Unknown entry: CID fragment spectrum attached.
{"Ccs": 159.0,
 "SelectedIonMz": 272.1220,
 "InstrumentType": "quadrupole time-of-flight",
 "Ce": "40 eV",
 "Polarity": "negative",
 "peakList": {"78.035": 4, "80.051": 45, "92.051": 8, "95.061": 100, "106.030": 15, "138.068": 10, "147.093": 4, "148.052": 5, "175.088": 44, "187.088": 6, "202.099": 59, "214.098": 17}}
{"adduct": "[M-H]-", "neutral_mass": "273.1289", "precursor_ion": "C12H16F2N3O2-", "fragments": "214.098 C12H12N3O-; 202.099 C11H12N3O-; 175.088 C10H11N2O-; 138.068 C6H8N3O-; 106.030 C6H4NO-; 95.061 C5H7N2-; 92.051 C6H6N-; 80.051 C5H6N-", "formula": "C12H17F2N3O2", "rdbe": "5", "groups": "amide; alcohol; piperidine; pyrazole", "smiles": "C1(F)(F)CCN(C(=O)c2cc(CC)n[nH]2)CC1CO"}
